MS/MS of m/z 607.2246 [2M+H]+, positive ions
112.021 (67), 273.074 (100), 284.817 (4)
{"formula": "C12H21N3O2S2", "fragments": "112.021 C5H6NS+", "smiles": "C1CC(CNC)CCN1S(=O)(=O)c1sc(C)nc1C", "name": "({1-[(2,4-dimethyl-1,3-thiazol-5-yl)sulfonyl]piperidin-4-yl}methyl)(methyl)amine", "instrument": "Bruker timsTOF Pro 2", "collision_energy": "60 eV", "ccs": "241.0"}
